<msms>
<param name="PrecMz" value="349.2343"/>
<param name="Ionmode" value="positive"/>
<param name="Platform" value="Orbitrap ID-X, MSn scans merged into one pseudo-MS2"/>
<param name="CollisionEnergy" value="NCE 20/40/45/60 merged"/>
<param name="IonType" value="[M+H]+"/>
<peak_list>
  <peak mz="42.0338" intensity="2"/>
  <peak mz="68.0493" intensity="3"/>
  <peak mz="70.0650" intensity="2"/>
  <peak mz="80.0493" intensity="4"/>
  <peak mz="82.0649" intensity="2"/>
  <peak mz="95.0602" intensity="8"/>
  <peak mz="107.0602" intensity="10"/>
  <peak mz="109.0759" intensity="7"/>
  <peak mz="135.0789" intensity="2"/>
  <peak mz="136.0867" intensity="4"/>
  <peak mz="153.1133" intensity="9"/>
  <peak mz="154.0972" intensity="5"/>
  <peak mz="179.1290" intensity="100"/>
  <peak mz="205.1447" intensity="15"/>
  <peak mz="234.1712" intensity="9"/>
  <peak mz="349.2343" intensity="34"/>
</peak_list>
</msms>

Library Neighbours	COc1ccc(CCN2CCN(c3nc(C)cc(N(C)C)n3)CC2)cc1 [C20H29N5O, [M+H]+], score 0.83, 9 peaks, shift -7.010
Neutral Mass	348.2274
Formula	C17H28N6O2
Fragments	205.1447 C11H17N4+, 179.1290 C9H15N4+, 107.0602 C6H7N2+
Smiles	Cc1cc(N(C)C)nc(N2CCN(CC(=O)N3CCOCC3)CC2)n1
Name	2-{4-[4-(dimethylamino)-6-methylpyrimidin-2-yl]piperazin-1-yl}-1-(morpholin-4-yl)ethan-1-one
